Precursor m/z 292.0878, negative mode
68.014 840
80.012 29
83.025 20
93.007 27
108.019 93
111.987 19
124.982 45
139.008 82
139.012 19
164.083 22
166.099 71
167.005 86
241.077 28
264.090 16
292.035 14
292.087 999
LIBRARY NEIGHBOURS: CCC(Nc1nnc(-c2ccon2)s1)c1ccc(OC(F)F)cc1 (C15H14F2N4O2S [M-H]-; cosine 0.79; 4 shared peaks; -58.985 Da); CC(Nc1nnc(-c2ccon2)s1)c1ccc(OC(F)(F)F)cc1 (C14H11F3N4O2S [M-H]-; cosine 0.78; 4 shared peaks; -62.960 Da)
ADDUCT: [M-H]-
FORMULA: C12H15N5O2S
RDBE: 8
SMILES: CC(C)N1CC(Nc2nnc(-c3ccon3)s2)CC1=O
NAME: 4-{[5-(1,2-oxazol-3-yl)-1,3,4-thiadiazol-2-yl]amino}-1-(propan-2-yl)pyrrolidin-2-one
INSTRUMENT: Bruker timsTOF Pro 2
COLLISION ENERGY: 20 eV
CCS: 171.6
